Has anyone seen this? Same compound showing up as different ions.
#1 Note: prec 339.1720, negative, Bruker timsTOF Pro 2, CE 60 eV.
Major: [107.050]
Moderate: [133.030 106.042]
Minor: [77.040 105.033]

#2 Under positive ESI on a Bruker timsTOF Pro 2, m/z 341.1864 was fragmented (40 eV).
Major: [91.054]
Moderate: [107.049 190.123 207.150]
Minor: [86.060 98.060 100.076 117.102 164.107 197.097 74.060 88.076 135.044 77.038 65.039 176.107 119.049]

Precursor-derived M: 340.1793 from 339.1720 as [M-H]-, 340.1791 from 341.1864 as [M+H]+.
Proposed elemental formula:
C20H24N2O3
MS2 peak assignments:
from the [M+H]+ precursor, 207.150 C12H19N2O+, 190.123 C12H16NO+, 107.049 C7H7O+, 91.054 C7H7+, 86.060 C4H8NO+
Structure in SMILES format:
C(NC(=O)Cc1ccccc1O)C1CN(Cc2ccccc2)CCO1
